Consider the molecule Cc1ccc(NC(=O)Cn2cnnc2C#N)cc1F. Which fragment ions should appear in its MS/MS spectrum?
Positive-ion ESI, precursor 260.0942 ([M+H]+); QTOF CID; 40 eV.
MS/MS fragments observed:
abundant: 138.0718
less abundant: 91.0545; 109.0453; 110.0526; 111.0607; 118.0651; 123.0609
low abundance: 95.0307; 117.0573; 122.0407; 123.0481; 151.0430
Ion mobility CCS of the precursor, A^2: 167.1
